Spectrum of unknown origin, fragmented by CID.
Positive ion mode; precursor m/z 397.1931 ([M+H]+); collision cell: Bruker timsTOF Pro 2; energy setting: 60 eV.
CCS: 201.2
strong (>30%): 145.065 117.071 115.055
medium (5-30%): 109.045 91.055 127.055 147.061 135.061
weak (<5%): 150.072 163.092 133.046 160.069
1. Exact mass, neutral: 396.1849
2. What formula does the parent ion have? C23H26FN2O3+
3. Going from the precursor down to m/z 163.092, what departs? C12H14N2O3
4. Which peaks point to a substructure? 109.045 = fluorobenzyl
5. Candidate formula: C23H25FN2O3
6. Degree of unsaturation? 12
7. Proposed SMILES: CC(NC(=O)N1CCC(O)(Cc2ccc(F)cc2)CC1)c1cc2ccccc2o1
